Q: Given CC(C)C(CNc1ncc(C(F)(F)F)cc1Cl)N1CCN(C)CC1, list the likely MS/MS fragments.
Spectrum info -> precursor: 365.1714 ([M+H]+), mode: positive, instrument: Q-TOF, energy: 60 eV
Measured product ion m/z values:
Abundant (> 30 %): 209.0096
Less abundant (5–30 %): 101.1074	146.0219	173.0324	179.9830	181.9983	197.0097
